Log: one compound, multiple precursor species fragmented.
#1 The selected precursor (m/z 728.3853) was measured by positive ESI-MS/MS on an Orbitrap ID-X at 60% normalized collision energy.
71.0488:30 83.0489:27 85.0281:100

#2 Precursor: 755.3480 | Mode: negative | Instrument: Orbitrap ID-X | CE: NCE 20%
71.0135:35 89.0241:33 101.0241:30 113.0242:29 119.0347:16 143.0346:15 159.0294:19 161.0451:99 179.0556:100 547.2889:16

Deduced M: 710.3515 from 728.3853 as [M+NH4]+, 710.3498 from 755.3480 as [M+HCOO]-.
formula	C36H54O14
fragments	from the [M+NH4]+ precursor, 85.0281 C4H5O2+; 83.0489 C5H7O+; 71.0488 C4H7O+
np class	Terpenoids > Steroids > Cardenolides
smiles	COC1C(O)C(OC2CCC3(C=O)C(CCC4C3CCC3(C)C(C5=CC(=O)OC5)CCC43O)C2)OC(C)C1OC1OC(CO)C(O)C(O)C1O
name	Boivinide A
